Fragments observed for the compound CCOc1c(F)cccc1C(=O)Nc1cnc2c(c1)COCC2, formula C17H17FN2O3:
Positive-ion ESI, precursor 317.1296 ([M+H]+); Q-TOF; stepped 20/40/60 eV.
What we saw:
- medium (5 to 30%): 121.077, 139.020, 147.056, 150.079, 151.087, 288.091
- tall (over 30%): 177.067, 317.130
